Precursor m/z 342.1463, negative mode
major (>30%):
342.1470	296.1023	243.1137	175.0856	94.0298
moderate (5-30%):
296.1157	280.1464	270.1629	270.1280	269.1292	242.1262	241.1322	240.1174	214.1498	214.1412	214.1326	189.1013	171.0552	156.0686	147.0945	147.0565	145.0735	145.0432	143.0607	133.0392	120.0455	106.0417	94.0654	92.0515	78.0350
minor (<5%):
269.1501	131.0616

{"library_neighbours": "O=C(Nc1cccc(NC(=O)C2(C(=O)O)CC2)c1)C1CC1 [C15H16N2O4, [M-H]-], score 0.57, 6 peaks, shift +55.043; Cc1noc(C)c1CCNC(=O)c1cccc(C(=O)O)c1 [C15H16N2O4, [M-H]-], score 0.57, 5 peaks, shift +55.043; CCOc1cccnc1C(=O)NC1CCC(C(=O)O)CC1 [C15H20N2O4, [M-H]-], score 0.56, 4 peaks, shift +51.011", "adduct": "[M-H]-", "neutral_mass": "343.1532", "formula": "C18H21N3O4", "fragments": "296.1023 C16H14N3O3-; 243.1137 C14H15N2O2-; 175.0856 C10H11N2O-; 94.0298 C5H4NO-; 78.0350 C5H4N-", "name": "rac-(1R,6S,7S)-3-[6-(pyrrolidine-1-carbonyl)pyridine-2-carbonyl]-3-azabicyclo[4.1.0]heptane-7-carboxylic acid", "smiles": "O=C(O)C1C2CCN(C(=O)c3cccc(C(=O)N4CCCC4)n3)CC21", "instrument": "Bruker timsTOF Pro 2", "collision_energy": "40 eV", "ccs": "183.7"}
